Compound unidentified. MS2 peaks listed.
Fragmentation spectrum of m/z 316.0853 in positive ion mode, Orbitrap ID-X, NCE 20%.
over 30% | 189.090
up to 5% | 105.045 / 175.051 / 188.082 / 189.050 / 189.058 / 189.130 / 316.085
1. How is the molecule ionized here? [M+H]+
2. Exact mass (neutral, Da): 315.0775
3. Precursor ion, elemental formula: C16H15ClN3O2+
4. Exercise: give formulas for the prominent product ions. 189.090 C10H11N3O+
5. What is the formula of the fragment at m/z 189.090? C10H11N3O+
6. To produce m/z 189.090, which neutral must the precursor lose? C6H4ClO
7. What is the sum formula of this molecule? C16H14ClN3O2
8. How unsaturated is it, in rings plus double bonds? 11
9. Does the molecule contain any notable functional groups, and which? benzene ring, pyridine, aryl chloride
10. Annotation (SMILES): CC(C)(Oc1ccc(Cl)cc1)c1nc(-c2ccncc2)no1
